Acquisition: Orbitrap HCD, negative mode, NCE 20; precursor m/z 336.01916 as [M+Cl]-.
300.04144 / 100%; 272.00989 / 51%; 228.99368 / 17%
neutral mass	301.0497
formula	C11H13Cl2N5O
fragments	300.04144 C11H12Cl2N5O-, 272.00989 C9H8Cl2N5O-
groups	benzene ring; aryl chloride
smiles	n1(C)nnnc1NCc1cc(Cl)cc(Cl)c1OCC
